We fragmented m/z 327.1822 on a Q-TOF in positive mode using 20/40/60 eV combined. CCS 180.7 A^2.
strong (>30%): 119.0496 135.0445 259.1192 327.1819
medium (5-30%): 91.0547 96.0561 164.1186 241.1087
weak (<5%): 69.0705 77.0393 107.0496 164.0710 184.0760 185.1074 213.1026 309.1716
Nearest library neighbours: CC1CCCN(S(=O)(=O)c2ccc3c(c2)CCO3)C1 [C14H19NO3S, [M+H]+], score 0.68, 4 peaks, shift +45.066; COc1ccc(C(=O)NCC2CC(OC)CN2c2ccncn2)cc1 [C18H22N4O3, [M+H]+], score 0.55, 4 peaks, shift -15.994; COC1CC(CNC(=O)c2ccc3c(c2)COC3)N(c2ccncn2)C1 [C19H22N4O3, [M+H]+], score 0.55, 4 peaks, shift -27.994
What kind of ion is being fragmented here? [M+H]+
Possible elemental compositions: C13H25F3N4S (-0.9 ppm), C18H22N4O2 (+2.0 ppm), C14H30O6S (-4.2 ppm); 33 CHNOPSFCl formulas within 10 ppm
Chemical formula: C18H22N4O2
In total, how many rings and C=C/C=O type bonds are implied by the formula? 10
Predicted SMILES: CC1CC(n2nnc3c2CN(Cc2cccc(C(=O)O)c2)CC3)C1
Which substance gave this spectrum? 3-{[3-(3-methylcyclobutyl)-3H,4H,5H,6H,7H-[1,2,3]triazolo[4,5-c]pyridin-5-yl]methyl}benzoic acid
